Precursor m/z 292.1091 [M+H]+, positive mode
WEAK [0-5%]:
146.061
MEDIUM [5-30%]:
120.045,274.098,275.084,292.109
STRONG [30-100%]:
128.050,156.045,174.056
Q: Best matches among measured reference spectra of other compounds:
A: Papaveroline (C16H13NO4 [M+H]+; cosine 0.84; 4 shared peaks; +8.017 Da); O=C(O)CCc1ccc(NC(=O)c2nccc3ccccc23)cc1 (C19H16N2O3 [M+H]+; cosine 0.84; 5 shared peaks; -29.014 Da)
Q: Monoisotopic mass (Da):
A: 291.1008
Q: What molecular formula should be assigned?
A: C17H13N3O2
Q: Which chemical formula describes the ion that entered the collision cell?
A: C17H14N3O2+
Q: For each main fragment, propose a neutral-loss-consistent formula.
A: 275.084 C17H11N2O2+, 274.098 C17H12N3O+, 156.045 C10H6NO+, 128.050 C9H6N+, 120.045 C7H6NO+
Q: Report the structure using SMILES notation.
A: NC(=O)c1cccc(NC(=O)c2nccc3ccccc23)c1
Q: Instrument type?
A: Bruker timsTOF Pro 2
Q: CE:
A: 20 eV
Q: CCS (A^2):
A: 165.9
